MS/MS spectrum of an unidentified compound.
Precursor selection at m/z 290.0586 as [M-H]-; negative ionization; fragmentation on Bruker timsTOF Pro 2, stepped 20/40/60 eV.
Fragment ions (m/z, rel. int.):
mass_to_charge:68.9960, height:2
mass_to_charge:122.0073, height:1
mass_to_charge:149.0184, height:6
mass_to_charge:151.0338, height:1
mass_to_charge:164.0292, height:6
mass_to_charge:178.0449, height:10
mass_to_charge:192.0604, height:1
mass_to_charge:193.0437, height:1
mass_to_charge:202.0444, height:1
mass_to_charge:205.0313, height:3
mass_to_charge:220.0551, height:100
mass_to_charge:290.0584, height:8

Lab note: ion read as [M-H]-, so M = 290.0586 + 1.0073 = 291.0659 Da.
Of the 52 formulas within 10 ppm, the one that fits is C11H12F3N3OS (+1.9 ppm, RDBE 6).
Here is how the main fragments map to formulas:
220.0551 C10H10N3OS-, loss of CHF3
178.0449 C8H8N3S-, loss of C3H3F3O
164.0292 C7H6N3S-, loss of C4H5F3O
149.0184 C7H5N2S-, loss of C4H6F3NO
Putative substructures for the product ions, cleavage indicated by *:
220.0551 *C(C)(O)CNc1ncnc2scc(C)c12
178.0449 *CNc1ncnc2scc(C)c12
164.0292 *Nc1ncnc2scc(C)c12
149.0184 *c1ncnc2scc(C)c12
Best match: Cc1csc2ncnc(NCC(C)(O)C(F)(F)F)c12 [C11H12F3N3OS]
